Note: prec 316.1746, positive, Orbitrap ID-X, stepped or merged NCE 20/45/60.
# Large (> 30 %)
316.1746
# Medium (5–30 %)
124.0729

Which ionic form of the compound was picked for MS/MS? [M+Na]+. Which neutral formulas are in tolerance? C14H23N5O2 (+0.7 ppm), C14H31NOS2 (+2.3 ppm), C11H24FN5O3 (-3.2 ppm); 5 CHNOPSFCl formulas within 5 ppm. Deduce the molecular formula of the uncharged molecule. C14H23N5O2. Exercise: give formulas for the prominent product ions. 124.0729 C5H11NNaO+. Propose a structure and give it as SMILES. COC1CCN(C(=O)Nc2ncn(C3CCCCC3)n2)C1.
